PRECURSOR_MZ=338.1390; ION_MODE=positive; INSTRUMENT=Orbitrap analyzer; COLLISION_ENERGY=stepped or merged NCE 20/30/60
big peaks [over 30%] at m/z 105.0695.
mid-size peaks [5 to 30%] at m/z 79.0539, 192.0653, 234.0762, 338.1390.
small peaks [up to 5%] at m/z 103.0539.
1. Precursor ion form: [M+H]+
2. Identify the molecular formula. C20H19NO4
3. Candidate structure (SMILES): COC(=O)c1cc(OCc2ccccc2C)c2cc(OC)ccc2n1
